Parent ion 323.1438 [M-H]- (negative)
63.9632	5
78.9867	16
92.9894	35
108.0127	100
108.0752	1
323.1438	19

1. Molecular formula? C16H24N2O3S
2. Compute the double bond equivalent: 6
3. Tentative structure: CNS(=O)(=O)CC(=O)NCC1(c2ccc(C)c(C)c2)CCC1
4. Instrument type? Bruker timsTOF Pro 2
5. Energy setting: 20/40/60 eV combined
6. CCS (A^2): 176.3
